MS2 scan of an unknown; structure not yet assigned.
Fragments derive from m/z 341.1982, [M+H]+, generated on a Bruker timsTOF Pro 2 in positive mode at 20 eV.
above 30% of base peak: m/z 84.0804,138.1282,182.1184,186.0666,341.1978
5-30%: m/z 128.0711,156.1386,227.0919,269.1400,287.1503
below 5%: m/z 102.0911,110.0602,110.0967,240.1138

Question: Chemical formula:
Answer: C19H24N4O2
Question: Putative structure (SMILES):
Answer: O=C(Nc1cnn(-c2ccccc2)c1)N1CCC(OC2CCC2)CC1
